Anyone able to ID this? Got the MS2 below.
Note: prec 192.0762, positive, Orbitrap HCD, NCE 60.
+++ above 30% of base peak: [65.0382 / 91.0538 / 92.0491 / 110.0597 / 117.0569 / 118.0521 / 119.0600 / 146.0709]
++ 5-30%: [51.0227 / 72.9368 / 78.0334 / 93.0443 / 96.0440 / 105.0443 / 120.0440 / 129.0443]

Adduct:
[M+H]+
Molecular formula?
C9H9N3O2
Functional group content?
carboxylic acid, pyridine, pyrazole
Candidate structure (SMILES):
c1cnc2c(c1)c(C)nn2CC(=O)O
